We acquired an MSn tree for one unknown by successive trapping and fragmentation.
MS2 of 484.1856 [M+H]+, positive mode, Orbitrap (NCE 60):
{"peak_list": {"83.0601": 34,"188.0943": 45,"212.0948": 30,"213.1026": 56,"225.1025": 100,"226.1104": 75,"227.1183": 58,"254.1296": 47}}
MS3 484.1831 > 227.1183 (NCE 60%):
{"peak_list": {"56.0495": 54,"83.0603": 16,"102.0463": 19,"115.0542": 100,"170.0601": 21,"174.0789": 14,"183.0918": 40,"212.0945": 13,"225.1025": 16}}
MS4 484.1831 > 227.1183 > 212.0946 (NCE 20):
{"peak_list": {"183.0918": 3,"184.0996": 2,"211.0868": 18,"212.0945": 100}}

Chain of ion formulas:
C26H25F3N3O3+ -(C12H10F3NO2)-> C14H15N2O+ -(CH3)-> C13H12N2O+
Which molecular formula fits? C26H24F3N3O3. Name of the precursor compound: gamma-Secretase Modulators. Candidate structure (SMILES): COc1cc(C=C2CCC3COCC(c4cc(F)c(F)c(F)c4)N3C2=O)ccc1-n1cnc(C)c1.
